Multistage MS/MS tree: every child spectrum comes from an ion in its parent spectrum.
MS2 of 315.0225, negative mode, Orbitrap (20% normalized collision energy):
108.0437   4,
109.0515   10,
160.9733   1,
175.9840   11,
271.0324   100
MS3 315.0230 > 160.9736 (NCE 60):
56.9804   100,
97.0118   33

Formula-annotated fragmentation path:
C10H11N4O4S2- -(C5H6N4O2)-> C5H5O2S2-
1. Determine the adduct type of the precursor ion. [M-H]-
2. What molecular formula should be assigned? C10H12N4O4S2
3. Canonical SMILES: Cc1cc(S(=O)(=O)NCCc2ncn[nH]2)sc1C(=O)O
